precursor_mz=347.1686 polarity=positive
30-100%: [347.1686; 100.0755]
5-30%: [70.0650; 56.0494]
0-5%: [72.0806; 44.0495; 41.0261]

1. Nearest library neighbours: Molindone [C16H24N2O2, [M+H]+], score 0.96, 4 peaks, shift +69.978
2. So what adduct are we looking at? [M+H]+
3. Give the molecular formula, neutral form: C15H21F3N4O2
4. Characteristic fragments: 100.0755 = methylene-morpholinium
5. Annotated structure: O=C(CN1CCOCC1)N1CCC(n2ccc(C(F)(F)F)n2)CC1
6. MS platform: Orbitrap ID-X, MSn scans merged into one pseudo-MS2
7. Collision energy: stepped or merged NCE 20/30/40/60
